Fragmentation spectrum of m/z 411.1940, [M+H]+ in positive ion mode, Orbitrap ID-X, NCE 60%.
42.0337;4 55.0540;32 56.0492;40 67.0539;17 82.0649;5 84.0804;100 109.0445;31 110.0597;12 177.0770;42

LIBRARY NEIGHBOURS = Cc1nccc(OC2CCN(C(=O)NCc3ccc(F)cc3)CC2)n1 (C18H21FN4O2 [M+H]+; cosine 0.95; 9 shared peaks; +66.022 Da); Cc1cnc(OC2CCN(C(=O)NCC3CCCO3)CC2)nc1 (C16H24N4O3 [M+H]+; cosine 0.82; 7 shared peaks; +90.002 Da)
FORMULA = C21H23FN6O2
FRAGMENTS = 177.0770 C8H9N4O+; 84.0804 C5H10N+; 56.0492 C3H6N+
DIAGNOSTIC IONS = 109.0445 = fluorobenzyl; 84.0804 = tetrahydropyridinium (piperidine type)
SMILES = N1(C(=O)NCc2ccc(F)cc2)CCC(Oc2ncc(-c3cnn(C)c3)cn2)CC1
